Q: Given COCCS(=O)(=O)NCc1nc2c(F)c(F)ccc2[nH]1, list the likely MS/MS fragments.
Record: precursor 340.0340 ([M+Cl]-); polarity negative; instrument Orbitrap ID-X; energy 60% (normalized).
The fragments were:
153.0264	100.0
180.0372	72.7
105.9964	55.1 <C2H4NO2S->
79.9806	33.8 <H2NO2S->
138.0225	29.4 <C3H8NO3S->
178.0217	25.9
182.0529	12.9
183.0121	8.8
